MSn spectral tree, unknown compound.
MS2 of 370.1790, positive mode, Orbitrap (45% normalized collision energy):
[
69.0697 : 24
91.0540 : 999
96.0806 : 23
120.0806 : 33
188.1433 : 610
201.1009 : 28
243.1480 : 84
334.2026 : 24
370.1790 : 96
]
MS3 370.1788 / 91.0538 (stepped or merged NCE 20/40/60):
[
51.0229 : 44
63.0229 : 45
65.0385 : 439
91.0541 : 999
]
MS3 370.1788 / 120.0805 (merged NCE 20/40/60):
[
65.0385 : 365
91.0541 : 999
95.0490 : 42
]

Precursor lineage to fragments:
C20H25ClN5+, minus C13H18ClN5 gives C7H7+
C20H25ClN5+, minus C12H15ClN4 gives C8H10N+
- Adduct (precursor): [M+H]+
- Molecular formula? C20H24ClN5
- Suggested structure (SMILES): CC1CCN(Cc2ccccc2)CC1N(C)c1nc(Cl)nc2[nH]ccc12
